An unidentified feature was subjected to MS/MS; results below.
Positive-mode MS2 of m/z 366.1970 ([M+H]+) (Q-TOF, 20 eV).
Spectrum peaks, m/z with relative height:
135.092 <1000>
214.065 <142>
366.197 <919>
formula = C17H27N5O2S
name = N-({5H,6H,7H,8H-imidazo[1,2-a]pyridin-2-yl}methyl)-3,5-dimethyl-1-(2-methylpropyl)-1H-pyrazole-4-sulfonamide
smiles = Cc1nn(CC(C)C)c(C)c1S(=O)(=O)NCc1cn2c(n1)CCCC2
